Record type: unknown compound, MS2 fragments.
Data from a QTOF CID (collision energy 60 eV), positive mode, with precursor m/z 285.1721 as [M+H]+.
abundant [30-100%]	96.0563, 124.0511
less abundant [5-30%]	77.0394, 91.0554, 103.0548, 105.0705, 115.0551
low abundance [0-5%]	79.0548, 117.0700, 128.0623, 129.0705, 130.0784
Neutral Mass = 284.1637
Precursor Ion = C16H21N4O+
Fragments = 124.0511 C5H6N3O+; 96.0563 C4H6N3+; 91.0554 C7H7+
Diagnostic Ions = 91.0554 = benzyl/tropylium; 77.0394 = phenyl
Formula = C16H20N4O
Smiles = C(=O)(Cc1nc(C)n[nH]1)N1CC(C)(C)C1c1ccccc1
